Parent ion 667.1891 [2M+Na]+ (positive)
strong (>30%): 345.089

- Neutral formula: C15H16ClFN4O
- Which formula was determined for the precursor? C30H32Cl2F2N8NaO2+
- Interpreted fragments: 345.089 C15H16ClFN4NaO+
- Instrument: Bruker timsTOF Pro 2
- Collision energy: 60 eV
- Collision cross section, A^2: 248.6
